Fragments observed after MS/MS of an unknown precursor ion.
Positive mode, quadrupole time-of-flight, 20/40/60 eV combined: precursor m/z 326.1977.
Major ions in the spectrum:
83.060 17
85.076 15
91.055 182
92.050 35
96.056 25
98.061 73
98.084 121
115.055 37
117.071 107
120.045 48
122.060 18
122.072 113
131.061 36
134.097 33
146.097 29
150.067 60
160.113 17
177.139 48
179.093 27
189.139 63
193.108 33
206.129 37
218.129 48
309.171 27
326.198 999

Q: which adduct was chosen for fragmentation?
[M+H]+
Monoisotopic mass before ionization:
325.1903
Which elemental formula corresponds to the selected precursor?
C18H24N5O+
Peak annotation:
189.139 C12H17N2+, 150.067 C7H8N3O+, 122.072 C6H8N3+, 120.045 C7H6NO+, 117.071 C9H9+, 98.084 C5H10N2+, 98.061 C5H8NO+, 91.055 C7H7+
Q: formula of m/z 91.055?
C7H7+
Lost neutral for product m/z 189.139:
C6H7N3O
Motif-indicating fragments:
91.055 = benzyl/tropylium
Formula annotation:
C18H23N5O
Count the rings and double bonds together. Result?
10
Key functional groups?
amide, secondary amine, benzene ring, piperazine
Which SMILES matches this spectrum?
O=C(C1CCc2nncn2C1)N1CCNC(Cc2ccccc2)C1
